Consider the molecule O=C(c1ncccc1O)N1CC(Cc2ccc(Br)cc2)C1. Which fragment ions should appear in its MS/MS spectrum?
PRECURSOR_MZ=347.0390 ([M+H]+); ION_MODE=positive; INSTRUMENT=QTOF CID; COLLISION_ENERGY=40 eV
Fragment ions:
mz,intensity,formula
94.029,74,C5H4NO+
112.040,4,
115.055,7,C9H7+
122.024,42,C6H4NO2+
128.062,2,C10H8+
129.070,25,C10H9+
130.078,100,C10H10+
151.051,5,C7H7N2O2+
168.965,22,C7H6Br+
208.996,11,C10H10Br+
226.023,3,C10H13BrN+
Collision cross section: 164.5
